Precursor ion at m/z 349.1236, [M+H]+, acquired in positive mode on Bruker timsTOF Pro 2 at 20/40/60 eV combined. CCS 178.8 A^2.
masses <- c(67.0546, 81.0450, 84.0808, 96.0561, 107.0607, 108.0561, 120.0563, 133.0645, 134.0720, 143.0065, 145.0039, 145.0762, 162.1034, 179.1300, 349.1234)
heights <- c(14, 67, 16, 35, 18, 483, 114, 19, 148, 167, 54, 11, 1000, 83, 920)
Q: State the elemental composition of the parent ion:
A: C17H19ClFN4O+
Q: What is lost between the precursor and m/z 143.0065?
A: C10H14N4O
Q: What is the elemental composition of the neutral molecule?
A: C17H18ClFN4O
Q: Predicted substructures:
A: amide; aniline nitrogen; benzene ring; pyrrolidine; aryl fluoride; aryl chloride
Q: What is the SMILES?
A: O=C(Cc1ccc(F)cc1Cl)NCC1CCCN1c1cccnn1
